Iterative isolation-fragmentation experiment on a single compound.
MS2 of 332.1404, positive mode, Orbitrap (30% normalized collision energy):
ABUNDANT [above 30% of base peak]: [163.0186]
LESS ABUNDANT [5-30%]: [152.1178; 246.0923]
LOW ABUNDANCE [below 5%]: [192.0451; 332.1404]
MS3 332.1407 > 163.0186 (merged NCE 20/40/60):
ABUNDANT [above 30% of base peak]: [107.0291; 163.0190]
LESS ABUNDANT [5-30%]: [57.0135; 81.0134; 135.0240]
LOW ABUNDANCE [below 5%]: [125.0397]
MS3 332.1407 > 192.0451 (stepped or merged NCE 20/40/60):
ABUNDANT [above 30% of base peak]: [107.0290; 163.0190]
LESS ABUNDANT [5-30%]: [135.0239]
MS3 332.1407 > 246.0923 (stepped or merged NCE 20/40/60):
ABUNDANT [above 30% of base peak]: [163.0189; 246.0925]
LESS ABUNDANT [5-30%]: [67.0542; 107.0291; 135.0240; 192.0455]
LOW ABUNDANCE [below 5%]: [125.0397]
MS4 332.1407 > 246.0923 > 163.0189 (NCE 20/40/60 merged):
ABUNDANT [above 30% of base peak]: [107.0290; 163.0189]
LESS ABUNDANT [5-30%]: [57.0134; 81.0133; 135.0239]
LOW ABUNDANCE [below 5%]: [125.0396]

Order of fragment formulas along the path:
C17H19FN3O3+ -(C8H15N3O)-> C9H4FO2+
C17H19FN3O3+ -(C7H12N2O)-> C10H7FNO2+
C17H19FN3O3+ -(C3H6N2O)-> C14H13FNO2+ -(C5H9N)-> C9H4FO2+
adduct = [M+H]+
formula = C17H18FN3O3
smiles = N1(C2CCN(C(=O)c3cc(F)cc4ccoc34)CC2)CCNC1=O
